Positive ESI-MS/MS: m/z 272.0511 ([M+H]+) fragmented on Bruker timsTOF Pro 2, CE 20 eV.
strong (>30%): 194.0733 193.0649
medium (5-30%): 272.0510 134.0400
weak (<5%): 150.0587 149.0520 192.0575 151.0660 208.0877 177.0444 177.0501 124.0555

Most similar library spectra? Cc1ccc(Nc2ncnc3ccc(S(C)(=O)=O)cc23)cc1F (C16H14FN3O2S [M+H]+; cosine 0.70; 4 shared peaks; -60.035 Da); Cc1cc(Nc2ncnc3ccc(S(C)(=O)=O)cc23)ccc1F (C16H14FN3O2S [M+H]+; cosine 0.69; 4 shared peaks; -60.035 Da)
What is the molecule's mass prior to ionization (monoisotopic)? 271.0427
Possible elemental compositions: C8H4F3N7O (+3.3 ppm), C10H10FN3O3S (+4.2 ppm), C8H12F3N3S2 (+5.0 ppm), C8H14ClNO7 (-7.6 ppm); 33 CHNOPSFCl formulas within 10 ppm
State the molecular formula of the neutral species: C10H10FN3O3S
Canonical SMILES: n1nc(NS(C)(=O)=O)oc1-c1cc(F)ccc1C
